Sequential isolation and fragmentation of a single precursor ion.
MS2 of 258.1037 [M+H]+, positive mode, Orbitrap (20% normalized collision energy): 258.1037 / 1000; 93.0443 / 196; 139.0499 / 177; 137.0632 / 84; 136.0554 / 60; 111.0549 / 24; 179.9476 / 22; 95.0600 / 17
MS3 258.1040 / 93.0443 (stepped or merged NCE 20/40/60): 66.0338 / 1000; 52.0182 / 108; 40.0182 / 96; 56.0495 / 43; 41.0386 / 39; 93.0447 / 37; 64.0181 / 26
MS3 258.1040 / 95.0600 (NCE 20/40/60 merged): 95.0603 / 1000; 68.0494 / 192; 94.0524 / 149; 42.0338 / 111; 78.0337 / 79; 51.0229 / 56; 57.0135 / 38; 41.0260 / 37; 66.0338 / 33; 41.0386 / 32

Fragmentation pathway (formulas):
C14H13FN3O+, minus C9H8FNO gives C5H5N2+
C14H13FN3O+, minus C9H6FNO gives C5H7N2+
Provide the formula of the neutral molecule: C14H12FN3O. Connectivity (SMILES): Cc1cc(C(=O)N2CCc3cc(F)ccc32)ncn1.
